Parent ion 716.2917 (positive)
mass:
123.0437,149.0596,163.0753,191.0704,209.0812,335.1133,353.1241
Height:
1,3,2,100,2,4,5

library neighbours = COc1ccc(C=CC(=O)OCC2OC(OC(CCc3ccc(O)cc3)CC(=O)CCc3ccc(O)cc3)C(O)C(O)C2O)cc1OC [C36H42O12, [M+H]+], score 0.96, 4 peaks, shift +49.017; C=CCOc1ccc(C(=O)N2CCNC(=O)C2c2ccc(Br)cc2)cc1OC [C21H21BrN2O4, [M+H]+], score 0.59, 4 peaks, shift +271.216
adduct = [M+NH4]+
neutral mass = 698.2575
formula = C36H42O14
fragments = 353.1241 C17H21O8+; 335.1133 C17H19O7+; 191.0704 C11H11O3+
class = Phenylpropanoids and polyketides > Diarylheptanoids > Linear diarylheptanoids
groups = ester; ketone; phenol; alcohol; methoxy; glycoside; benzene ring
smiles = COc1ccc(C=CC(=O)OCC2OC(OC(CCc3ccc(O)c(O)c3)CC(=O)CCc3ccc(O)c(O)c3)C(O)C(O)C2O)cc1OC
instrument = Orbitrap ID-X
collision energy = NCE 30%
